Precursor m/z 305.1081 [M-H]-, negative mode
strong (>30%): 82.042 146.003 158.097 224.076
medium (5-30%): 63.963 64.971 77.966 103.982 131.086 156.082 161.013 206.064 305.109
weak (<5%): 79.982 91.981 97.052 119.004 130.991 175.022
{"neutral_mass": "306.1150", "formula": "C14H18N4O2S", "groups": "sulfonamide; benzene ring", "smiles": "S(=O)(=O)(NCC1CCCc2ccccc21)c1cnnn1C", "instrument": "Bruker timsTOF Pro 2", "collision_energy": "40 eV", "ccs": "170.8"}
